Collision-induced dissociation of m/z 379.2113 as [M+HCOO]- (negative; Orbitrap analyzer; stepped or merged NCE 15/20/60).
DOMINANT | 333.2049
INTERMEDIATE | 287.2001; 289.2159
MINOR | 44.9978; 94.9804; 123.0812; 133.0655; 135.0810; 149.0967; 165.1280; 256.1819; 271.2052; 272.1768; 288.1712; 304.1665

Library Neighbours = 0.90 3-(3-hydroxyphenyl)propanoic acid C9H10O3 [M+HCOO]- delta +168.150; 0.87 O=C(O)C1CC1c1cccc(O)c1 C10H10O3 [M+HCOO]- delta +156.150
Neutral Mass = 334.2144
Candidate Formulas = C15H31ClN4O2 (-1.4 ppm), C18H32F2OS (-3.3 ppm), C18H29F3O2 (+3.4 ppm), C20H30O4 (-3.9 ppm); 8 CHNOPSFCl formulas within 5 ppm
Formula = C20H30O4
Precursor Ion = C21H31O6-
Neutral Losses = CH2O2 (formic acid from the adduct) to 333.2049
Class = Organoheterocyclic compounds > Naphthofurans
Smiles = C1CC2C(C)(C)CCC(O)C2(C)C2CC3(O)OC(=O)C=C3C(C)C12
Name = 1,10a-dihydroxy-4,4,7,11b-tetramethyl-1,2,3,4a,5,6,6a,7,11,11a-decahydronaphtho[2,1-f][1]benzofuran-9-one
